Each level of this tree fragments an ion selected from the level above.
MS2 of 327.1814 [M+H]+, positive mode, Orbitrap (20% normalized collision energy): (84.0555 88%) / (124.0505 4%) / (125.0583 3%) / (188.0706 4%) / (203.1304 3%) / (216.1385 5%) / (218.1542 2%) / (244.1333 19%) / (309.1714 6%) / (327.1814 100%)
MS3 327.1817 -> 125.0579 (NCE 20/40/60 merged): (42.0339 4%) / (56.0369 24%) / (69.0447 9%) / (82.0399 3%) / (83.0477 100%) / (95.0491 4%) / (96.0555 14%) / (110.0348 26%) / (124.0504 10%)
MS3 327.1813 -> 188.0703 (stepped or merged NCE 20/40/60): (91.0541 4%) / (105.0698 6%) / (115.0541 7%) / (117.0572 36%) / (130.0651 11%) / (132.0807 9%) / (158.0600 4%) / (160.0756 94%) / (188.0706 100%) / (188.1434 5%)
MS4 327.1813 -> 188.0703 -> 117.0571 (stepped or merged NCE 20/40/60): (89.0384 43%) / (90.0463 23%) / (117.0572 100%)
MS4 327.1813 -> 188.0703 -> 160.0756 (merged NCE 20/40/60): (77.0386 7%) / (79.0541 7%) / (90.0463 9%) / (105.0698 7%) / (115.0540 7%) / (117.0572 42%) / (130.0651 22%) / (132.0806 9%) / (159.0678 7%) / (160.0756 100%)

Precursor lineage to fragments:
C18H23N4O2+ -(C13H16NO)-> C5H7N3O+
C18H23N4O2+ -(C7H13N3)-> C11H10NO2+ -(C3H3O2)-> C8H7N+
C18H23N4O2+ -(C7H13N3)-> C11H10NO2+ -(CO)-> C10H10NO+
Write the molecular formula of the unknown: C18H22N4O2
Predicted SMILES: CC(C)CCn1ccc2c(OCC(=O)Nc3ncc[nH]3)cccc21
